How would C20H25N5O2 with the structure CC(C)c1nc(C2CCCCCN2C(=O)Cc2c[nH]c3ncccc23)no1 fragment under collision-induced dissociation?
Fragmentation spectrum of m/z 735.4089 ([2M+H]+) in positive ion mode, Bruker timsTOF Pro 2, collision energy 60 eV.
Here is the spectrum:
Mz = [98.097, 131.060, 159.057, 168.113, 210.161, 256.145, 368.208];
rel = [100, 35, 6, 6, 61, 17, 61];
ann = ["C6H12N+", "C8H7N2+", "C9H7N2O+", "C8H14N3O+", "C11H20N3O+", "C15H18N3O+", "C20H26N5O2+"]
